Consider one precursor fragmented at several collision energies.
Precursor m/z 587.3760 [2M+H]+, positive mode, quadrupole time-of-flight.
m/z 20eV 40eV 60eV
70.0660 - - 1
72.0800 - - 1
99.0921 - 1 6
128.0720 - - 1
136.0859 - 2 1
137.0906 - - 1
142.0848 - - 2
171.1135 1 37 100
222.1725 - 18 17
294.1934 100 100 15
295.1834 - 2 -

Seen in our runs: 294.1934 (C14H24N5O2+) tops the low-energy scan, 171.1135 (C8H15N2O2+) tops the high-energy scan.
1. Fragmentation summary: 294.1934 C14H24N5O2+, 222.1725 C11H20N5+, 171.1135 C8H15N2O2+
2. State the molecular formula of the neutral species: C14H23N5O2
3. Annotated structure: CC(O)C(=O)N1CCN(Cc2nnc3n2CCCC3)CC1
